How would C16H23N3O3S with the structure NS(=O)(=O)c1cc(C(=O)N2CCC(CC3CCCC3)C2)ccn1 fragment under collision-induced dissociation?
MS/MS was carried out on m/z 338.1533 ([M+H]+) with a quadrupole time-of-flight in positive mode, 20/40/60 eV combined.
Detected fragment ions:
big peaks (over 30%) at m/z 106.0295 [C6H4NO+] / 338.1535 [C16H24N3O3S+].
mid-size peaks (5 to 30%) at m/z 78.0342 [C5H4N+] / 81.0702 [C6H9+] / 95.0609 / 95.0862 [C7H11+] / 123.0558 / 180.1387 [C11H18NO+] / 257.1649 [C16H21N2O+] / 274.1916.
small peaks (up to 5%) at m/z 79.0547 [C6H7+] / 93.0704 [C7H9+] / 94.0531 [C5H6N2+] / 100.0762 [C5H10NO+] / 152.1442 [C10H18N+] / 185.0024 [C6H5N2O3S+].
CCS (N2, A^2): 192.2
